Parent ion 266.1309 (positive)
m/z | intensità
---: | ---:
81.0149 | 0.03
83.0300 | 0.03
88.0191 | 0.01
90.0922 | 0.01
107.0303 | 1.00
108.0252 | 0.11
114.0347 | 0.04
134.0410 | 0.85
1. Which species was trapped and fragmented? [M+H]+
2. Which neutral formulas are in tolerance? C15H20ClNO (+1.1 ppm), C11H21FNO3P (-2.6 ppm), C13H16FN3O2 (+3.7 ppm), C16H15N3O (+8.0 ppm), C8H16F5N3O (+8.6 ppm); 11 CHNOPSFCl formulas within 10 ppm
3. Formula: C13H16FN3O2
4. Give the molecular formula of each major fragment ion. 134.0410 C8H5FN+; 107.0303 C7H4F+
5. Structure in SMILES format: CCC(CO)NC(=O)NCc1cc(C#N)ccc1F
6. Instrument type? Bruker timsTOF Pro 2
7. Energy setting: 60 eV
8. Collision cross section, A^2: 164.9
